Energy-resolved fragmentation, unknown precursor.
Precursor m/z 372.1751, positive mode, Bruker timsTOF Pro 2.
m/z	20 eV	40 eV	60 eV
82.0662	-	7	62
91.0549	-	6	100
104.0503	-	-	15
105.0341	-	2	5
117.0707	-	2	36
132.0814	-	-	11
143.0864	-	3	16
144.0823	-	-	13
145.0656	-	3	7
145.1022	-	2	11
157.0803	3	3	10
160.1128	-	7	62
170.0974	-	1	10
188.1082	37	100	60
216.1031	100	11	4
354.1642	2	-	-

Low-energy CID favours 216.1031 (C13H14NO2+), whereas high-energy CID favours 91.0549 (C7H7+).
By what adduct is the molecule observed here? [M+H]+
Peak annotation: 216.1031 C13H14NO2+; 188.1082 C12H14NO+; 160.1128 C11H14N+; 145.1022 C11H13+; 144.0823 C10H10N+; 143.0864 C11H11+; 132.0814 C9H10N+; 117.0707 C9H9+
Empirical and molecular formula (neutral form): C20H25N3O2S
SMILES: C1CCN(C(C(=O)Nc2ncc(C(C)(C)C)s2)c2ccccc2)C(=O)C1
